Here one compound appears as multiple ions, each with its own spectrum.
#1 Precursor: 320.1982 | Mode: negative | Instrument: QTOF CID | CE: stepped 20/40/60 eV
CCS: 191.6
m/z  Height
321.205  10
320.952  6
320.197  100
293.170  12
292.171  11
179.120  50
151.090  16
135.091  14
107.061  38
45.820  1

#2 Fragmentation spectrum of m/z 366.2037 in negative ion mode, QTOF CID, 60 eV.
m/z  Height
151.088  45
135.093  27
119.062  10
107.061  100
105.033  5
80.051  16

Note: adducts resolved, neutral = 321.2055 from 320.1982 as [M-H]-; 321.2055 from 366.2037 as [M+HCOO]-.
Neutral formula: C17H27N3O3
Assign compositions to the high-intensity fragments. from the [M-H]- precursor, 179.120 C10H15N2O-; 151.090 C8H11N2O-; 135.091 C8H11N2-; 107.061 C6H7N2-
Annotated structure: CCn1nc2c(c1C(=O)NCCC1CC(O)C1)CC(C)OC2C
